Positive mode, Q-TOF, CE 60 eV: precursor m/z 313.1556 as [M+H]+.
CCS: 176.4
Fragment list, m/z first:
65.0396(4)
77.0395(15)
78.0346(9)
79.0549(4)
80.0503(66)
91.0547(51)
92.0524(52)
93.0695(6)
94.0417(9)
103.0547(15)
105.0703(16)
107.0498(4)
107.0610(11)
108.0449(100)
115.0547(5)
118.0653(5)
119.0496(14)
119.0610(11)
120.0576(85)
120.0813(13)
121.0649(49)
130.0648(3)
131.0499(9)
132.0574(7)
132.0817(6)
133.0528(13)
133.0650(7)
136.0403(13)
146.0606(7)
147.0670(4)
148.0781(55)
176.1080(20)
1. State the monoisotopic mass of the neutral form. 312.1474
2. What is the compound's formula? C18H20N2O3
3. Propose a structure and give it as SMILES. CCOc1ccc2c(c1)CN(C(C(=O)O)c1cccnc1)CC2
4. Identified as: 2-(7-ethoxy-1,2,3,4-tetrahydroisoquinolin-2-yl)-2-(pyridin-3-yl)acetic acid
